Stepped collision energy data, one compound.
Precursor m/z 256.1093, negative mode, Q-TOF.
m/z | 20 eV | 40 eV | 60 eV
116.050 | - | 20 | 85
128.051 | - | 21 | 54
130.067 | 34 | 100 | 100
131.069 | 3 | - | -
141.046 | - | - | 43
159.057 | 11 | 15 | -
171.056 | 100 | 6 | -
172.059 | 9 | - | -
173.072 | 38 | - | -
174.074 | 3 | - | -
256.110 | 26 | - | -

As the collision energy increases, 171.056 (C10H7N2O-) gives way to 130.067 (C9H8N-) as the dominant ion.
Q: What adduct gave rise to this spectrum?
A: [M-H]-
Q: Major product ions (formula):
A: 173.072 C10H9N2O-, 171.056 C10H7N2O-, 159.057 C9H7N2O-, 141.046 C9H5N2-, 130.067 C9H8N-, 128.051 C9H6N-, 116.050 C8H6N-
Q: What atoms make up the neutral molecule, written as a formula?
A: C14H15N3O2
Q: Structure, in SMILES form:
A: NC(=O)c1cn(CC(=O)NC2CC2)c2ccccc12
